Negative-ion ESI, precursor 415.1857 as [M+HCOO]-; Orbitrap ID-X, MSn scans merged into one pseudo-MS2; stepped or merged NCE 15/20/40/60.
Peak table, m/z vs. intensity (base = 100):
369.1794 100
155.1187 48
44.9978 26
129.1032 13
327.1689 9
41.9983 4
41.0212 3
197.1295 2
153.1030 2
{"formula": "C19H25F3N2O2", "fragments": "369.1794 C19H24F3N2O2-, 155.1187 C8H15N2O-, 129.1032 C6H13N2O-", "diagnostic_ions": "41.9983 = cyanate", "smiles": "CCC(C)C(NC(C)=O)C(=O)NC1CC(c2ccc(C(F)(F)F)cc2)C1"}
